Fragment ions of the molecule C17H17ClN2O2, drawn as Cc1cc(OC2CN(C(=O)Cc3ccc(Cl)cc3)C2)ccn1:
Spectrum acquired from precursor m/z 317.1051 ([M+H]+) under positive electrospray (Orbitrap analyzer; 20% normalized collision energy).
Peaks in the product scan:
Big peaks [over 30%]: 110.0597 [C6H8NO+] / 317.1050 [C17H18ClN2O2+]
Mid-size peaks [5 to 30%]: 56.0493 [C3H6N+] / 208.0523 [C11H11ClNO+] / 262.0629
Small peaks [up to 5%]: 125.0151 [C7H6Cl+] / 166.0418 [C9H9ClN+] / 178.0416 [C10H9ClN+]
